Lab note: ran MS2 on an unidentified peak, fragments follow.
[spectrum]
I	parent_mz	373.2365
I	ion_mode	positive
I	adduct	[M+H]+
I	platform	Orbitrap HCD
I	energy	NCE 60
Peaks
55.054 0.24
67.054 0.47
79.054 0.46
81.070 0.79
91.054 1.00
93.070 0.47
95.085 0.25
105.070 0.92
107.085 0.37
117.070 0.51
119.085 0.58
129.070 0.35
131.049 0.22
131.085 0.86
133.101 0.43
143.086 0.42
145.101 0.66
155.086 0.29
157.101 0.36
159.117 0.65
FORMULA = C23H32O4
NP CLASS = Terpenoids / Steroids / Cardenolides
NAME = Xysmalogenin
SMILES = C1(C2=CC(=O)OC2)CCC2(O)C3CC=C4CC(O)CCC4(C)C3CCC12C
